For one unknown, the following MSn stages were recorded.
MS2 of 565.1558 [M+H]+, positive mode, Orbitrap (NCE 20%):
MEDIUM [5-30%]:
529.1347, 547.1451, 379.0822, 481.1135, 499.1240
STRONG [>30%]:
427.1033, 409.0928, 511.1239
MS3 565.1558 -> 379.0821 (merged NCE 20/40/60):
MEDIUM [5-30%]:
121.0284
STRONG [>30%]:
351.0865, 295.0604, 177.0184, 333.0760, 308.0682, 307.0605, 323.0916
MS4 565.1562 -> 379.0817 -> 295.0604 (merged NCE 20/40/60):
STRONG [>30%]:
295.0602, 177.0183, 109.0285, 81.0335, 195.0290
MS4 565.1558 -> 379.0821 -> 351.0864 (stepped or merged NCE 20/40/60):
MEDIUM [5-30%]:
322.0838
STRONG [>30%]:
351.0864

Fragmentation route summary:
C26H29O14+ -(C5H14O7)-> C21H15O7+ -(C4H4O2)-> C17H11O5+
C26H29O14+ -(C5H14O7)-> C21H15O7+ -(CO)-> C20H15O6+
1. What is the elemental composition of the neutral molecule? C26H28O14
2. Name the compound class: Phenylpropanoids and polyketides > Flavonoids > Flavonoid glycosides
3. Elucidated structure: O=c1cc(-c2ccc(O)cc2)oc2c(C3OCC(O)C(O)C3O)c(O)c(C3OC(CO)C(O)C(O)C3O)c(O)c12
4. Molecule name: Schaftoside
